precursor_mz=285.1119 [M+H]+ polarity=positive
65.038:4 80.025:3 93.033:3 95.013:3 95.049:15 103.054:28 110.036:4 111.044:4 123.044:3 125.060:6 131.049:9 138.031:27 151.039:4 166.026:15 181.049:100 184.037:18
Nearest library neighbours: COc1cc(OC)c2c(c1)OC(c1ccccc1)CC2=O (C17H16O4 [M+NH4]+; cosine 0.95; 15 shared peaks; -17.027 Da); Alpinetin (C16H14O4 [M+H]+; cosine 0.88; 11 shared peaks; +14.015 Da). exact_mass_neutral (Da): 284.1049. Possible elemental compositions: C17H16O4 (-0.8 ppm), C11H17N4O3P (+2.8 ppm), C10H16N6O2S (-3.2 ppm), C12H25ClOS2 (+3.8 ppm); 20 CHNOPSFCl formulas within 5 ppm. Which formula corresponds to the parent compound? C17H16O4. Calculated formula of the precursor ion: C17H17O4+. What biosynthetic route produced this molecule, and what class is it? Shikimates and Phenylpropanoids > Flavonoids > Chalcones. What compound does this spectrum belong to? Flavokawain b. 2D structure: COc1cc(O)c(C(=O)C=Cc2ccccc2)c(OC)c1. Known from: Piper methysticum, Piper majusculum, Persicaria ferruginea, Alpinia zerumbet and 11 more. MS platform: Orbitrap ID-X. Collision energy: NCE 60.
